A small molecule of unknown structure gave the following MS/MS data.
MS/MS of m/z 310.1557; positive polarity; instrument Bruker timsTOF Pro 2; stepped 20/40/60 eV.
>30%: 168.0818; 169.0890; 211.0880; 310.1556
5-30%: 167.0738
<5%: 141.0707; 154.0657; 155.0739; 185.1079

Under [M+H]+, neutral M equals 310.1557 - 1.0073 = 309.1484 Da.
A 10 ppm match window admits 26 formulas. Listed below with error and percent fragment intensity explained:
C18H19N3O2 +2.3 ppm, 100%
C8H17F2N9O2 +3.5 ppm, 96%
C10H23N5O4S +4.4 ppm, 100%
C11H16FN9O +7.2 ppm, 100%
Candidate C18H19N3O2 preferred (+2.3 ppm, RDBE 11); candidates such as C10H23N5O4S achieve the same coverage only with more heteroatom kinds.
With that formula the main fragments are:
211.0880 C13H11N2O+, loss of C5H9NO
169.0890 C12H11N+, loss of C6H9N2O2
168.0818 C12H10N+, loss of C6H10N2O2
167.0738 C12H9N+, loss of C6H11N2O2
Annotation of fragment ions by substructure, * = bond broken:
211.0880 *C(=O)NCc1ccc(-c2cccnc2)cc1
169.0890 *Cc1ccc(-c2cccnc2)cc1
168.0818 *Cc1ccc(-c2cccnc2)cc1
167.0738 *Cc1ccc(-c2cccnc2)cc1
Identification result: 2-oxo-N-{[4-(pyridin-3-yl)phenyl]methyl}piperidine-3-carboxamide (C18H19N3O2) with SMILES O=C1NCCCC1C(=O)NCc1ccc(-c2cccnc2)cc1.
